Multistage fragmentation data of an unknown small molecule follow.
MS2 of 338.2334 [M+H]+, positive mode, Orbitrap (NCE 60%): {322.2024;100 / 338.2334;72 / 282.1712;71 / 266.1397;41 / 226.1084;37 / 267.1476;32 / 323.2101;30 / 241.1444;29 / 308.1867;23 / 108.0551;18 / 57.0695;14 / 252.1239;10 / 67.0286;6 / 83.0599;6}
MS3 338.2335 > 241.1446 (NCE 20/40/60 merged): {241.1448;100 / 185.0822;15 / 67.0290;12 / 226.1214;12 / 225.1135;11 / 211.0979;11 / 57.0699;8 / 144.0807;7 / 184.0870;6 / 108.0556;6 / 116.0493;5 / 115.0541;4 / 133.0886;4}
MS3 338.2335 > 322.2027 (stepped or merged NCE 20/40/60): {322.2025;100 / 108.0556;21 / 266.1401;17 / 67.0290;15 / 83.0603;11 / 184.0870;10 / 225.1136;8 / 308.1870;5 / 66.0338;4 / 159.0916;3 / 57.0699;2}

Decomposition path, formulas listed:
C20H28N5+ -(CH4)-> C19H24N5+
Chemical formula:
C20H27N5
Annotated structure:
CCCCNc1cc(C)nc2nc(-c3ccc(C(C)(C)C)cc3)nn12
